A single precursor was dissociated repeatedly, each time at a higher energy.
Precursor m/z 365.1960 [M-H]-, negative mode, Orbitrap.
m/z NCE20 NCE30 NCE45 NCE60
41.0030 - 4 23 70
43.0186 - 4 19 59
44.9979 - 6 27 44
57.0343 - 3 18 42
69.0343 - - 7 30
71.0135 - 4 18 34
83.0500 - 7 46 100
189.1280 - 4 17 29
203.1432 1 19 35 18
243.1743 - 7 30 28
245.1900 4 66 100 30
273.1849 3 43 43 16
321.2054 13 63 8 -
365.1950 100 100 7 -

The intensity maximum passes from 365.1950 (C20H29O6-) at low energy to 83.0500 (C5H7O-) at high energy.
- Which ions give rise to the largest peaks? 321.2054 C19H29O4-; 273.1849 C18H25O2-; 245.1900 C17H25O-; 243.1743 C17H23O-; 203.1432 C14H19O-; 189.1280 C13H17O-; 83.0500 C5H7O-; 71.0135 C3H3O2-
- What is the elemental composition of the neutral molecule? C20H30O6
- Proposed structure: O1C(=O)C(CCC2(C)C(C)CCC3(C)C2CC(O)C(O)C32CO2)=CC1O
- What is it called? challenge-230
